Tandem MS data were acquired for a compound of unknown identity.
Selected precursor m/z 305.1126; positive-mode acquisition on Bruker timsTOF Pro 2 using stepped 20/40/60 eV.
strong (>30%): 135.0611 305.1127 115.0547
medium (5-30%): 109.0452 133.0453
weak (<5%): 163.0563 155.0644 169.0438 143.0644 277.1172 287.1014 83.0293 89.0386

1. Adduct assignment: [M+H]+
2. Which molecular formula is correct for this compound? C16H17FN2OS
3. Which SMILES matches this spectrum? CC(C)c1csc(NC(=O)C2(c3ccc(F)cc3)CC2)n1
